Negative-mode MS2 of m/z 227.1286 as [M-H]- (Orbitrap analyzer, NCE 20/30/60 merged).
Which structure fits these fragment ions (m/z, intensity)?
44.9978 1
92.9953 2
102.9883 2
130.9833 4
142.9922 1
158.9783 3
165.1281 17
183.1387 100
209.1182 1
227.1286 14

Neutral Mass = 228.1362
Neutral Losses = CO2 (carbon dioxide) to 183.1387
Formula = C12H20O4
Smiles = C(=CC(=O)O)CCCCCCCCC(=O)O
Name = Traumatic acid
